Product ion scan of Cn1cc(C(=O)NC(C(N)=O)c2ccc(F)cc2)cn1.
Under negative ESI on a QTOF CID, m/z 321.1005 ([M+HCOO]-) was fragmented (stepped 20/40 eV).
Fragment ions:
strong (>30%): 232.090 275.095
